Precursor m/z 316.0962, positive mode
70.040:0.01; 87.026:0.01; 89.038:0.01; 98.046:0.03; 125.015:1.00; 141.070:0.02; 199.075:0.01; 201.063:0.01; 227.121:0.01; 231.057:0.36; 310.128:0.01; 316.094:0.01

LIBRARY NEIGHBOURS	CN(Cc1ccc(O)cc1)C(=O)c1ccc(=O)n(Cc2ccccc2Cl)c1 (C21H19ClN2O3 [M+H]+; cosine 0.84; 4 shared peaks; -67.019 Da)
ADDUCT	[M+H]+
FORMULA	C15H14ClN5O
DIAGNOSTIC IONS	125.015 = chlorobenzyl
GROUPS	benzene ring, aryl chloride
SMILES	Clc1ccc(COc2ccc(CNc3nn[nH]n3)cc2)cc1
NAME	N-[[4-[(4-chlorophenyl)methoxy]phenyl]methyl]-2H-tetrazol-5-amine
INSTRUMENT	Orbitrap ID-X
COLLISION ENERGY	merged NCE 15/20/60
